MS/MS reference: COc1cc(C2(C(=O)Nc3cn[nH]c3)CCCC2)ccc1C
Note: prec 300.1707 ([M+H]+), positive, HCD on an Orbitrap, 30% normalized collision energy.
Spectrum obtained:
67.0541=10 "C5H7+"; 110.0347=3 "C4H4N3O+"; 135.0804=16 "C9H11O+"; 178.0974=2 "C9H12N3O+"; 189.1273=100 "C13H17O+"; 300.1705=9 "C17H22N3O2+"
